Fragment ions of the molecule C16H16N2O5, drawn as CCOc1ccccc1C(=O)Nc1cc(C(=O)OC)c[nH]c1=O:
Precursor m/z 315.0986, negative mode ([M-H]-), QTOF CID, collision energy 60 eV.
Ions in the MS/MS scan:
93.035 19 C6H5O-
107.025 82 C5H3N2O-
108.033 100 C5H4N2O-
118.030 17 C7H4NO-
134.012 48 C6H2N2O2-
151.015 32 C6H3N2O3-
166.040 16 C7H6N2O3-
167.046 13 C7H7N2O3-
CCS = 177.1
